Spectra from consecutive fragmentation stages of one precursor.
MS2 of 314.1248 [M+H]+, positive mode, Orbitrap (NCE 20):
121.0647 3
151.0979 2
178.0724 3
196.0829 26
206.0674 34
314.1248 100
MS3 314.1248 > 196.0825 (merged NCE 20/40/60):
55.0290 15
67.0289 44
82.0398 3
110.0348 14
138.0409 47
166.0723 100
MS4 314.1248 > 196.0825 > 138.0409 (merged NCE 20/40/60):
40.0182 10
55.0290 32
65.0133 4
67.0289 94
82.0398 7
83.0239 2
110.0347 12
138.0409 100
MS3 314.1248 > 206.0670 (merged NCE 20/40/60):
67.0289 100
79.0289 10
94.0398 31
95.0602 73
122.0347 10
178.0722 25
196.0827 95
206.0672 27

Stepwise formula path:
C15H16N5O3+ -(C7H8O)-> C8H8N5O2+
{"formula": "C15H15N5O3", "smiles": "CCn1nnc2c(=O)n(CC(=O)c3ccc(OC)cc3)cnc21"}
